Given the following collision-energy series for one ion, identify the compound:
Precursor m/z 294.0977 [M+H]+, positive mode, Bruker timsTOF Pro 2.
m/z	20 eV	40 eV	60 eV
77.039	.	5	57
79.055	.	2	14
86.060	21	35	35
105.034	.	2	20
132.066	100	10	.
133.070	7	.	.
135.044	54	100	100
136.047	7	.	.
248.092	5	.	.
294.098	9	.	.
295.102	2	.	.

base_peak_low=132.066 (C5H10NO3+); base_peak_high=135.044 (C8H7O2+)
Fragments: 135.044 C8H7O2+; 132.066 C5H10NO3+; 105.034 C7H5O+; 86.060 C4H8NO+; 79.055 C6H7+; 77.039 C6H5+
Formula: C14H15NO6
Smiles: O=C(O)C1COCCN1C(=O)Cc1ccc2c(c1)OCO2
Name: 4-[2-(1,3-dioxaindan-5-yl)acetyl]morpholine-3-carboxylic acid
